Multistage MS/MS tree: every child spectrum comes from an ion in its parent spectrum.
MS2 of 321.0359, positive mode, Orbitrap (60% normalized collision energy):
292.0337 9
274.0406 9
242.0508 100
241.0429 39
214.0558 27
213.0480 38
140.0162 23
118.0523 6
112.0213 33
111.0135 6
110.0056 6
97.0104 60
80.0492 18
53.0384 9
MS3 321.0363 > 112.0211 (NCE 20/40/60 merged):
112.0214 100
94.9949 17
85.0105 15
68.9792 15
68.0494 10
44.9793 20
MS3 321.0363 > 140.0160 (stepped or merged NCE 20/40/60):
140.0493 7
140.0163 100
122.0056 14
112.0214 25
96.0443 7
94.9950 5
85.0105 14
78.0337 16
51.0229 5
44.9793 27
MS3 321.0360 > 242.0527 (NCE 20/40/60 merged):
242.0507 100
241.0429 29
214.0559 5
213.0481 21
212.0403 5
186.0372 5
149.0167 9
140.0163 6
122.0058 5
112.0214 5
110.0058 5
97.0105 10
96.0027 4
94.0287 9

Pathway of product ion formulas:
C14H13N2O3S2+ -(C9H7NO3S)-> C5H6NS+
C14H13N2O3S2+ -(C8H7NO2S)-> C6H6NOS+
C14H13N2O3S2+ -(CH3O2S)-> C13H10N2OS+
ADDUCT	[M+H]+
FORMULA	C14H12N2O3S2
SMILES	CS(=O)(=O)c1ccc(Nc2nc(-c3ccoc3)cs2)cc1
